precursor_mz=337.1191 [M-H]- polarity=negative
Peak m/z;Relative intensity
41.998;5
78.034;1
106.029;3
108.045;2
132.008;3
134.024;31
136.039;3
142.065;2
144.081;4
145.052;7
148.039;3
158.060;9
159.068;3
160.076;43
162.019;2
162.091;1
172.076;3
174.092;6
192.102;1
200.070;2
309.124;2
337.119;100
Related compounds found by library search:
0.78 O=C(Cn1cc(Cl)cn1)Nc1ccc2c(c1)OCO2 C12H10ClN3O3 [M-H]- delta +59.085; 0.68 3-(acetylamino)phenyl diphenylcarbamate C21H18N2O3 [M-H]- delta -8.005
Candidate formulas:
C19H18N2O4 (-0.8 ppm), C13H27N2O2PS2 (+3.6 ppm), C19H21ClF2O (+4.4 ppm); 34 CHNOPSFCl formulas within 5 ppm
What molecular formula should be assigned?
C19H18N2O4
Annotate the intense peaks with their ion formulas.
160.076 C10H10NO-, 158.060 C10H8NO-, 134.024 C7H4NO2-
Are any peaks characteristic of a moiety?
41.998 = cyanate
Report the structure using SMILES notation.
CC1(C)C(=O)N(CC(=O)Nc2ccc3c(c2)OCO3)c2ccccc21
What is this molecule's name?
N-(2H-1,3-BENZODIOXOL-5-YL)-2-(3,3-DIMETHYL-2-OXO-2,3-DIHYDRO-1H-INDOL-1-YL)ACETAMIDE
MS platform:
Orbitrap ID-X
Energy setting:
NCE 20/45/60 merged
